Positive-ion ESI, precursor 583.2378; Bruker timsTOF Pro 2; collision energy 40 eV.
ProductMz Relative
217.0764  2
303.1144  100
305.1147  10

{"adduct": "[2M+Na]+", "formula": "C14H20N2O2S"}
